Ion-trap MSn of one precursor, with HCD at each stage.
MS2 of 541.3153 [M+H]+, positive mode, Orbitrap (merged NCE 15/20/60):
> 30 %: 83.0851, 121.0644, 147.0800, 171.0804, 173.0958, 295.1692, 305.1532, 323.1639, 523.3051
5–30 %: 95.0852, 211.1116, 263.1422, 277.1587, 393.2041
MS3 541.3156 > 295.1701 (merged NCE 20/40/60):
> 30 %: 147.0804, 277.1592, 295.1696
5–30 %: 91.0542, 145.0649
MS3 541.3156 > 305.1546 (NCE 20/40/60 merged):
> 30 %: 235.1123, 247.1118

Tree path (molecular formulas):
C32H45O7+ -(C12H22O5)-> C20H23O2+
C32H45O7+ -(C11H24O5)-> C21H21O2+
Empirical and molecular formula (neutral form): C32H44O7. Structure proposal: C1CCC(C2OC3CC4C5CCC6=CC(=O)C=CC6(C)C5C(O)CC4(C)C3(C(=O)COC(=O)C(C)C)O2)CC1. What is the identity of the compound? Ciclesonide.
